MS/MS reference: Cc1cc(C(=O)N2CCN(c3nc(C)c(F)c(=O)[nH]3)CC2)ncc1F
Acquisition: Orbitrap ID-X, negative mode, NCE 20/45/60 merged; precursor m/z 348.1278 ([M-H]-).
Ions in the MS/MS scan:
> 41.9980:0.40 [CNO-]
> 67.0296:0.11
> 153.0462:0.30
> 168.0571:0.27
> 194.0727:0.16
> 348.1268:1.00 [C16H16F2N5O2-]
